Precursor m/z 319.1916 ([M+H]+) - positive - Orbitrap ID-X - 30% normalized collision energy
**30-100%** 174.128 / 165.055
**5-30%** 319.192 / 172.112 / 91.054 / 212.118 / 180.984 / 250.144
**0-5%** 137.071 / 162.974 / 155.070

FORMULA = C20H22N4
SMILES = c1ccc(CN2CCC(Nc3ncnc4ccccc34)CC2)cc1
NAME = N-(1-benzylpiperidin-4-yl)quinazolin-4-amine
